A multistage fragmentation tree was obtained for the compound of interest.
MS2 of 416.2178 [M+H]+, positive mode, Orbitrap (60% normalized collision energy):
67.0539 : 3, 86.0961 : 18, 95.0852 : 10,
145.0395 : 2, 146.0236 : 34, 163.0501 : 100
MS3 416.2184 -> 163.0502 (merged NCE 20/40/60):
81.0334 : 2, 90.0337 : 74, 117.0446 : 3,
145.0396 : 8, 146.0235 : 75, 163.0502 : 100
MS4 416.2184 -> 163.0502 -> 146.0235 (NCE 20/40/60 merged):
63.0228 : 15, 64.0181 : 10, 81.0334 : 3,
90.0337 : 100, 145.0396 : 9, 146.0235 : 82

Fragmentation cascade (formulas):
C22H30N3O5+ -(C14H23NO3)-> C8H7N2O2+ -(H3N)-> C8H4NO2+
FORMULA: C22H29N3O5
SMILES: CC(C)CC(NC(=O)C1CCC(Cn2c(=O)[nH]c3ccccc3c2=O)CC1)C(=O)O
